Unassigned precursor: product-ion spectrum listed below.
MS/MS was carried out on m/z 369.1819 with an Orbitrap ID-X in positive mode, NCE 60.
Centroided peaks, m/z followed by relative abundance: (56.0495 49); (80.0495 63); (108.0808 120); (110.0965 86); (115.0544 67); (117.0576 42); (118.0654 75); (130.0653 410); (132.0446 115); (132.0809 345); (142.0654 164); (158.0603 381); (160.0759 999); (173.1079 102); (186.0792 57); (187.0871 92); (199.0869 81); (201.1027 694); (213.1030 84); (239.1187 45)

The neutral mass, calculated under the [M+H]+ assumption, is 369.1819 - 1.0073 = 368.1746 Da.
33 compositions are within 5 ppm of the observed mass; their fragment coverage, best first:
C21H24N2O4 +2.8 ppm, 100%
C19H21FN6O -4.0 ppm, 100%
C14H24N8O2S +0.9 ppm, 99%
C19H26F2N2OS +3.3 ppm, 99%
Rather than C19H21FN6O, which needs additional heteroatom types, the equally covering C21H24N2O4 is selected (+2.8 ppm, RDBE 11).
Subformula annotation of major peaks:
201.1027 C12H13N2O+, loss of C9H12O3
160.0759 C10H10NO+, loss of C11H15NO3
158.0603 C10H8NO+, loss of C11H17NO3
132.0809 C9H10N+, loss of C12H15NO4
130.0653 C9H8N+, loss of C12H17NO4
Structural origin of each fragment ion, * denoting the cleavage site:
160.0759 *CCC1(*)C(=O)Nc2ccccc21
158.0603 *CCC1(*)C(=O)Nc2ccccc21
We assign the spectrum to Uncarine A, formula C21H24N2O4, SMILES O1C=C(C(=O)OC)C2CC3N(CCC34C(=O)Nc3ccccc34)CC2C1C.
